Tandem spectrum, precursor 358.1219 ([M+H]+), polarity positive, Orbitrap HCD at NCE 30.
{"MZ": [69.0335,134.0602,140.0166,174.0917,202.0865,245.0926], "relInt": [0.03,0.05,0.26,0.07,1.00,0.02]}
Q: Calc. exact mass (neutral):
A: 357.1147
Q: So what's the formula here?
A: C18H19N3O3S
Q: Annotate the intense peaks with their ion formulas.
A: 202.0865 C12H12NO2+; 174.0917 C11H12NO+; 140.0166 C6H6NOS+; 134.0602 C8H8NO+
Q: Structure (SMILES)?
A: COc1ccc(-c2nc(CCNC(=O)c3sc(C)nc3C)co2)cc1
